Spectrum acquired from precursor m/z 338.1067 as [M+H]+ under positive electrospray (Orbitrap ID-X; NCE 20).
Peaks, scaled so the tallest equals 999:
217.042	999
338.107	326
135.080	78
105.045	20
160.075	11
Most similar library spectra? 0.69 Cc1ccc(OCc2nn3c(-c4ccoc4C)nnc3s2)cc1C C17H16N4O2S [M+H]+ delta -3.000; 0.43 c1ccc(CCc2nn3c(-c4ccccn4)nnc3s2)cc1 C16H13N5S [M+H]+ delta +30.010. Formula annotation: C17H15N5OS. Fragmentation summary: 217.042 C9H7N5S+, 135.080 C9H11O+. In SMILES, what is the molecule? Cc1cccc(C)c1OCc1nn2c(-c3ccccn3)nnc2s1.
